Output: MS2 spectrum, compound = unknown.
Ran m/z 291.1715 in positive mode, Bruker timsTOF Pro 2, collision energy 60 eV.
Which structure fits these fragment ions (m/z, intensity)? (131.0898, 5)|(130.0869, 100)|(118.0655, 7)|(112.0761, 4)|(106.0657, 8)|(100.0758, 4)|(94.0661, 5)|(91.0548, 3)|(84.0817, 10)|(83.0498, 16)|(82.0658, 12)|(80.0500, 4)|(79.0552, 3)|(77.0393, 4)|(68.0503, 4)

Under [M+H]+, neutral M equals 291.1715 - 1.0073 = 290.1642 Da.
Mass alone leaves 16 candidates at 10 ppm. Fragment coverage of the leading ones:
C16H22N2O3 +4.1 ppm, 97%
C13H26N2O3S -7.5 ppm, 88%
C10H23N6O2P +7.6 ppm, 94%
C9H19FN8O2 +9.4 ppm, 94%
Top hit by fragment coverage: C16H22N2O3 [+4.1 ppm, RDBE 7]
Consistent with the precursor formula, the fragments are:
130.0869 C6H12NO2+, loss of C10H11NO
118.0655 C8H8N+, loss of C8H15NO3
112.0761 C6H10NO+, loss of C10H13NO2
106.0657 C7H8N+, loss of C9H15NO3
94.0661 C6H8N+, loss of C10H15NO3
84.0817 C5H10N+, loss of C11H13NO3
83.0498 C5H7O+, loss of C11H16N2O2
82.0658 C5H8N+, loss of C11H15NO3
77.0393 C6H5+, loss of C10H18N2O3; phenyl
Each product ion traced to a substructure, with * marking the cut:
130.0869 *CN1CC(O)CC1CO
77.0393 *c1ccccc1*
Answer: 2-[(2S,4R)-4-hydroxy-2-(hydroxymethyl)pyrrolidin-1-yl]-1-(1,2,3,4-tetrahydroquinolin-1-yl)ethan-1-one; C16H22N2O3; O=C(CN1CC(O)CC1CO)N1CCCc2ccccc21
